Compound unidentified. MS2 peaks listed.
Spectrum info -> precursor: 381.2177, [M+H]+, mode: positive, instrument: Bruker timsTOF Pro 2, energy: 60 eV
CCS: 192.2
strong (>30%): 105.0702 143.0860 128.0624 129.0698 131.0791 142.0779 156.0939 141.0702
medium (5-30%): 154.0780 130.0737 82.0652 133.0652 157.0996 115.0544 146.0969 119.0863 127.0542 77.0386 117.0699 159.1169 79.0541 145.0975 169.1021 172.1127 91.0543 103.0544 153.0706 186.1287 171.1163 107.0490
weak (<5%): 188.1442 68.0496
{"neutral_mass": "380.2100", "precursor_ion": "C23H29N2O3+", "formula": "C23H28N2O3", "groups": "alcohol, urea, benzene ring, piperidine", "smiles": "Cc1cccc(CC2(O)CCN(C(=O)NCC3COc4ccccc43)CC2)c1"}
